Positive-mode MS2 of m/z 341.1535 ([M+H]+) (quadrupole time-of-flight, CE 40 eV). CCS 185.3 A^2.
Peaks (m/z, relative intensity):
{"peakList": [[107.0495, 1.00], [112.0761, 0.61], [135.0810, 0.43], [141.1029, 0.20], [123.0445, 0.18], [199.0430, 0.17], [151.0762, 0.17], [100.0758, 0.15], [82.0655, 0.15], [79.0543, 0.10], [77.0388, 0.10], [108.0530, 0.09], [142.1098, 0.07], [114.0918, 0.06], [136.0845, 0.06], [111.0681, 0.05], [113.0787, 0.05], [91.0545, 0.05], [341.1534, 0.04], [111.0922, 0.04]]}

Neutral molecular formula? C16H24N2O4S. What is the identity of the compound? (4aS,7aR)-6-(4-ethoxy-2-methylbenzenesulfonyl)-4-methyl-octahydropyrrolo[3,4-b][1,4]oxazine. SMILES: CCOc1ccc(S(=O)(=O)N2CC3OCCN(C)C3C2)c(C)c1.
